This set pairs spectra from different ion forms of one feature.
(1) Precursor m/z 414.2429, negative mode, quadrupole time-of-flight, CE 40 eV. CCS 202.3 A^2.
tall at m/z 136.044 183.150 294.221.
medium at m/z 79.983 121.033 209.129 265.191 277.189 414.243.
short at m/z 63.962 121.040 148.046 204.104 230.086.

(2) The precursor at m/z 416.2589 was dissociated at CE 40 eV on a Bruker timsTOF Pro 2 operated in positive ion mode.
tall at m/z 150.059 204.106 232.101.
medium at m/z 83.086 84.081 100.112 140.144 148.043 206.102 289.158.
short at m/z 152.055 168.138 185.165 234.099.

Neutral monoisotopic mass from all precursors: 415.2502 from 414.2429 as [M-H]-, 415.2516 from 416.2589 as [M+H]+.
Q: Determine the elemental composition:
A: C20H37N3O4S
Q: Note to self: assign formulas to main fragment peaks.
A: from the [M+H]+ precursor, 232.101 C10H18NO3S+, 204.106 C9H18NO2S+, 150.059 C5H12NO2S+, 100.112 C6H14N+, 84.081 C5H10N+
Q: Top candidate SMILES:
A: CCCCS(=O)(=O)N1CCC(C(=O)NC(C)(C)C(=O)NCC2CCCC2)CC1
